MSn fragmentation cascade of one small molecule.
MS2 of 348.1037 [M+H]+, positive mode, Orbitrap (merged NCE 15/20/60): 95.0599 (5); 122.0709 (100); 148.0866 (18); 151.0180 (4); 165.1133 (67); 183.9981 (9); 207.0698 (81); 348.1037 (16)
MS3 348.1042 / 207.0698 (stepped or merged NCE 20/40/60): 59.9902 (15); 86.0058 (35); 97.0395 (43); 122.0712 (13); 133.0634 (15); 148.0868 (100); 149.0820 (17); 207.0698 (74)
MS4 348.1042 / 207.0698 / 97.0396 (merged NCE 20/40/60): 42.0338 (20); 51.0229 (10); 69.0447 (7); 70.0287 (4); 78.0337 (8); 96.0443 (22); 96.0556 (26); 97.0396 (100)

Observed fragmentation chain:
C16H19ClN5S+, minus C7H8ClN gives C9H11N4S+
formula: C16H18ClN5S
smiles: Cc1cc(Cl)ccc1NC(=S)N1CCN(c2ncccn2)CC1
